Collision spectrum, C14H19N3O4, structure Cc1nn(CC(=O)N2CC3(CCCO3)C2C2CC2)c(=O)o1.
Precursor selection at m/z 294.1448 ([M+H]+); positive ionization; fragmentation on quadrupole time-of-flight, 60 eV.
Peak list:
S (> 30 %)	91.0546 [C7H7+] 95.0500 [C6H7O+] 137.0964 [C9H13O+]
M (5–30 %)	65.0395 [C5H5+] 67.0549 [C5H7+] 77.0390 [C6H5+] 79.0545 [C6H7+] 81.0705 [C6H9+] 93.0703 [C7H9+] 94.0651 [C6H8N+] 95.0858 [C7H11+] 103.0552 [C8H7+] 104.0627 [C8H8+] 105.0708 [C8H9+] 108.0808 [C7H10N+]
W (≤ 5 %)	97.0647 [C6H9O+]
